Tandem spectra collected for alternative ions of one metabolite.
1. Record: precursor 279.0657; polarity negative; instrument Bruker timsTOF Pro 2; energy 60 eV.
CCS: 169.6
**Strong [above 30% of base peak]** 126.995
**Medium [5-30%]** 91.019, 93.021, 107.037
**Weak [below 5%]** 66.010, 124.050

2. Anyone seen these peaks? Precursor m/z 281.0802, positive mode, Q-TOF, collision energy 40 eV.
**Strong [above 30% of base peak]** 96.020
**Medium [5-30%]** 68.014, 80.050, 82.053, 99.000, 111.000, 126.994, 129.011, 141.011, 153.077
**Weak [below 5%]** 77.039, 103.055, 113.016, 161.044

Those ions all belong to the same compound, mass 280.0730 from 279.0657 as [M-H]-, 280.0729 from 281.0802 as [M+H]+.
Which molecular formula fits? C12H13ClN4O2
What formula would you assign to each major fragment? from the [M-H]- precursor, 126.995 C6H4ClO-, 107.037 C4H3N4-, 93.021 C3HN4-, 91.019 C6H3O-
Which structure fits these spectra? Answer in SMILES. CC(CNC(=O)c1c[nH]nn1)Oc1ccc(Cl)cc1
Identified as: N-[2-(4-chlorophenoxy)propyl]-1H-1,2,3-triazole-4-carboxamide
